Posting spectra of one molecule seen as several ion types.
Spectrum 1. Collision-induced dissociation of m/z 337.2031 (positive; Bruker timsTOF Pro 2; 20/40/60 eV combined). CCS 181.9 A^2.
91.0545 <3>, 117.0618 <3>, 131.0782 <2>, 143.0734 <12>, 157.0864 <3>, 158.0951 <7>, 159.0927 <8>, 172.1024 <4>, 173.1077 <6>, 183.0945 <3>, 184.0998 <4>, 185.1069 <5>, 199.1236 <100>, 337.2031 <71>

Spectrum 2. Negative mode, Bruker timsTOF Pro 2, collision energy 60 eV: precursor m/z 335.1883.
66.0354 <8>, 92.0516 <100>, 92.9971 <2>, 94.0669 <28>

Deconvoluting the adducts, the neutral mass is 336.1958 from 337.2031 as [M+H]+; 336.1956 from 335.1883 as [M-H]-.
Formula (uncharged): C20H24N4O
Peak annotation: from the [M+H]+ precursor, 199.1236 C13H15N2+; 185.1069 C12H13N2+; 184.0998 C12H12N2+; 173.1077 C11H13N2+; 159.0927 C10H11N2+
Elucidated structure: Cc1cc(C)n(-c2ccc(C(C)NC(=O)C3(C#N)CCCC3)cc2)n1
Identity: 1-cyano-N-{1-[4-(3,5-dimethyl-1H-pyrazol-1-yl)phenyl]ethyl}cyclopentane-1-carboxamide
